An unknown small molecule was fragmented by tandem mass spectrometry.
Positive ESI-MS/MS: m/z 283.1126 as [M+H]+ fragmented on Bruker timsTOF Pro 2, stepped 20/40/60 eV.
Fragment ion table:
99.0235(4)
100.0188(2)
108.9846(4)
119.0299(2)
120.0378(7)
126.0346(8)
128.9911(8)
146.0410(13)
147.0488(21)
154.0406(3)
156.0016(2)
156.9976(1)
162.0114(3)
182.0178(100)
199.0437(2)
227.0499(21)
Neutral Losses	C4H8 (butene) to 227.0499
Formula	C13H16ClFN4
Smiles	CC(C)(C)NCc1cn(-c2cc(F)cc(Cl)c2)nn1
